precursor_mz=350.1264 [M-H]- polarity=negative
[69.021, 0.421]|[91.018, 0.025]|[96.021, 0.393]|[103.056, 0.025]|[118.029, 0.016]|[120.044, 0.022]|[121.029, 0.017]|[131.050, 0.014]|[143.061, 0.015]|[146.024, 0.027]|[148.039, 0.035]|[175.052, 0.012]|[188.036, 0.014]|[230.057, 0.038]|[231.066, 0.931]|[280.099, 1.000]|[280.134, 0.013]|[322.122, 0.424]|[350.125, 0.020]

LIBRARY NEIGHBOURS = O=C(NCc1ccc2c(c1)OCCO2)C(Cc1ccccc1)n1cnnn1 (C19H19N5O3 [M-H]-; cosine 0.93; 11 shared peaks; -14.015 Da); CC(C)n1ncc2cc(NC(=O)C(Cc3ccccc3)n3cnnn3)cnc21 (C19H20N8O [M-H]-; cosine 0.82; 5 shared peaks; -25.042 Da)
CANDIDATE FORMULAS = C11H23F2NO9 (-1.2 ppm), C18H17N5O3 (+1.5 ppm), C8H24ClFN7O3P (-4.0 ppm); 67 CHNOPSFCl formulas within 10 ppm
FORMULA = C18H17N5O3
SMILES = O=C(NCc1ccc2c(c1)OCO2)C(Cc1ccccc1)n1cnnn1
INSTRUMENT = Bruker timsTOF Pro 2
COLLISION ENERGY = stepped 20/40/60 eV
CCS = 182.4
